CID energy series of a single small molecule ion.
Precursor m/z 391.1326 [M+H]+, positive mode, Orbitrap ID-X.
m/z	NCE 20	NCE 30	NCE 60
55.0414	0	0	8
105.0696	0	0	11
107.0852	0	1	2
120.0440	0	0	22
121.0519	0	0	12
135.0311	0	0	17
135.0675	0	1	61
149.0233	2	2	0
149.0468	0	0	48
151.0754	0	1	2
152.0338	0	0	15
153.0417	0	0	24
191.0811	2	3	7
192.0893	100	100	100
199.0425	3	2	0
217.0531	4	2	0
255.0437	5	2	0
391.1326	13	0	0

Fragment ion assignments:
192.0893 C10H12N2O2+, 149.0468 C8H7NO2+, 135.0675 C8H9NO+, 135.0311 C7H5NO2+, 121.0519 C7H7NO+, 120.0440 C7H6NO+, 105.0696 C8H9+
Identify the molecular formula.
C19H22N2O5S
Translate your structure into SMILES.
COc1cc(C)c(C)cc1S(=O)(=O)Nc1ccc2c(c1)C(=O)N(C)CCO2
